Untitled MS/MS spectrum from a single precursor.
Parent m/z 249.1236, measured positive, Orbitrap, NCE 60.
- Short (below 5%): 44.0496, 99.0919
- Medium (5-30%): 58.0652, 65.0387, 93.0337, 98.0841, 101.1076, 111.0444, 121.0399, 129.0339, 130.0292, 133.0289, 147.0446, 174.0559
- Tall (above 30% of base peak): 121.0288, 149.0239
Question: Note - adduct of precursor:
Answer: [M+H]+
Question: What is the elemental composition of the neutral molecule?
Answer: C13H16N2O3
Question: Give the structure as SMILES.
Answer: N1(C)CCN(C(=O)c2ccccc2C(=O)O)CC1
